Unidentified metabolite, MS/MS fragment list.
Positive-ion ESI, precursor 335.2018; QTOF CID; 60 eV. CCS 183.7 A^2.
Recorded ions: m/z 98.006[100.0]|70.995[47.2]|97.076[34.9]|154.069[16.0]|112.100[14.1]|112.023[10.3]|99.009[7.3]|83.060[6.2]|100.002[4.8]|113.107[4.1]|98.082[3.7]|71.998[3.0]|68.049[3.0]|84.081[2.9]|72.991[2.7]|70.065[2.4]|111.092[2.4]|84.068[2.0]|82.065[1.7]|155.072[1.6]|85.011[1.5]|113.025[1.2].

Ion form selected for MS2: [M+H]+
Molecular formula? C16H26N6S
Note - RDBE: 7
Give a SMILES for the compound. CC(C)(C)c1nc(CN2CCN(CCn3cncn3)CC2)cs1
